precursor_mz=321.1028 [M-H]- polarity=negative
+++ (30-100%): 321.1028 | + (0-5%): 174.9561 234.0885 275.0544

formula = C14H18N4O3S
smiles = c1(CC)nnc(NC(=O)CN2C(=O)C3CCCCC3C2=O)s1
instrument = Orbitrap ID-X
collision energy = NCE 20%
